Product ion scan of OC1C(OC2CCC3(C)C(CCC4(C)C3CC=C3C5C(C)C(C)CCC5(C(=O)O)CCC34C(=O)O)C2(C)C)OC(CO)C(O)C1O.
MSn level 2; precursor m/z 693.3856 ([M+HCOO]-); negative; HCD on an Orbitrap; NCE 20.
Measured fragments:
Tall, above 30% of base peak: 603.388. Medium, 5-30%: 647.377. Short, below 5%: 279.085.
